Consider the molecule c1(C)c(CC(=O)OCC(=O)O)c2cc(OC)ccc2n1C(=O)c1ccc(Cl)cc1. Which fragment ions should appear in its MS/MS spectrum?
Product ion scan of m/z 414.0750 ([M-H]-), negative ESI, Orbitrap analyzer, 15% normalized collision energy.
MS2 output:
44.998 21
75.008 100
312.079 3
414.074 3
